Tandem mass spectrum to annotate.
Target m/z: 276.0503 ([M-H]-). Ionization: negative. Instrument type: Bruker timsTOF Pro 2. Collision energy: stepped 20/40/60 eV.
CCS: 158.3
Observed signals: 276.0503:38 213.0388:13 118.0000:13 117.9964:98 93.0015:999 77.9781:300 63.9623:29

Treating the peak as [M-H]- leaves a neutral of 276.0503 + 1.0073 = 277.0576 Da.
Mass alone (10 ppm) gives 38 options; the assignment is C11H13F2NO3S, error -3.0 ppm, RDBE 5.
Taking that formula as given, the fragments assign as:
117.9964 C3H4NO2S-, loss of C8H8F2O
93.0015 C2H5O2S-, loss of C9H7F2NO
77.9781 CH2O2S-, loss of C10H10F2NO
Taken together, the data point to CC(NC(=O)CS(C)(=O)=O)c1ccc(F)cc1F (C11H13F2NO3S).
